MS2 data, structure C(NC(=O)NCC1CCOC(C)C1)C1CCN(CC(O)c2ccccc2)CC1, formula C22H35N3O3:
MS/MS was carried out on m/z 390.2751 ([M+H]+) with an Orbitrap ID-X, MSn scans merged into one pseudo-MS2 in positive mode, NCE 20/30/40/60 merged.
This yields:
M/Z	51.0229	77.0385	79.0542	81.0698	91.0542	95.0491	103.0542	105.0699	117.0573	130.0651	243.1493	261.1598
rel_int	82	72	117	37	80	75	51	284	30	33	1000	134
